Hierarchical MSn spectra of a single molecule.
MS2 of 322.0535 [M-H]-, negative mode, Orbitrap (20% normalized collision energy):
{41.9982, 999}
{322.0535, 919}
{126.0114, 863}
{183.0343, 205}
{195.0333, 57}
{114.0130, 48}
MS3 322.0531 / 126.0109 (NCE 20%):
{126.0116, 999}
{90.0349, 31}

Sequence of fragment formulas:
C13H13ClN5OS-, minus C7H8N4OS gives C6H5ClN-
Which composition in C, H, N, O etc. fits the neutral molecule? C13H14ClN5OS. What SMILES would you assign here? Cc1nnc(N2CC(NC(=O)Nc3cccc(Cl)c3)C2)s1.
